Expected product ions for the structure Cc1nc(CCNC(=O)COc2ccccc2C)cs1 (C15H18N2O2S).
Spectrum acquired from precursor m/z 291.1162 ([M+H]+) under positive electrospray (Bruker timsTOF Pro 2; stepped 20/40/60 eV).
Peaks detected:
| Peak m/z | Rel. Int. | Ion |
| ----- | ----- | ----- |
| 84.004 | 8 |  |
| 85.012 | 21 |  |
| 91.055 | 23 | C7H7+ |
| 114.038 | 9 | C5H8NS+ |
| 121.066 | 7 | C8H9O+ |
| 125.030 | 21 | C6H7NS+ |
| 126.038 | 58 | C6H8NS+ |
| 143.064 | 4 | C6H11N2S+ |
| 155.064 | 4 | C7H11N2S+ |
| 184.067 | 9 | C8H12N2OS+ |
| 273.106 | 11 | C15H17N2OS+ |
| 291.117 | 100 | C15H19N2O2S+ |
